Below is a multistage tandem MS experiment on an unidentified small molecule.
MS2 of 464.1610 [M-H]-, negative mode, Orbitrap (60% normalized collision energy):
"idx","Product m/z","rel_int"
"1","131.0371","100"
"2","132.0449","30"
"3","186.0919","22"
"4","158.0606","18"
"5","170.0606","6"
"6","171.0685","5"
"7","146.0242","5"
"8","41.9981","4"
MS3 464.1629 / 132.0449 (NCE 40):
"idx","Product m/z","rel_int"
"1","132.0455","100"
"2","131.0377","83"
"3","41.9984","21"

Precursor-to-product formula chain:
C28H22N3O4-, minus C20H16N2O3 gives C8H6NO-
{"formula": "C28H23N3O4", "smiles": "O=C1Nc2ccccc2C1C1CCN(C(=O)c2cccc(N3C(=O)c4ccccc4C3=O)c2)CC1"}
